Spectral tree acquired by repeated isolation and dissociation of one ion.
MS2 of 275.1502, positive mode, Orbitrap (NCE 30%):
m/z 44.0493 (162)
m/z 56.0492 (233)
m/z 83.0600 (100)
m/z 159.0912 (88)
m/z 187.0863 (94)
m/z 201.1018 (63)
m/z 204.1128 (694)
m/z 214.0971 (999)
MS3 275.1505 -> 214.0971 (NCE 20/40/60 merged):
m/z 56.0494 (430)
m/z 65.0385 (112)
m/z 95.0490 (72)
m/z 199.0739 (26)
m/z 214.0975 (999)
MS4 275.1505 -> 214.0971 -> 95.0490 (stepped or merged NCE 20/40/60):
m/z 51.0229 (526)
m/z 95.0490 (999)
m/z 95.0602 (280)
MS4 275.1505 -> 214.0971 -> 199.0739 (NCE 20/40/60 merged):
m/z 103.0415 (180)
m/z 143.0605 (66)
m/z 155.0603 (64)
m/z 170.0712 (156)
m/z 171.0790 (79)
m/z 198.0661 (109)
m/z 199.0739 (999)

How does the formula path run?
C14H19N4O2+ -(C2H7NO)-> C12H12N3O+ -(CH3)-> C11H9N3O+
ADDUCT	[M+H]+
FORMULA	C14H18N4O2
SMILES	CNCC(=O)Nc1c(C)n(C)n(-c2ccccc2)c1=O
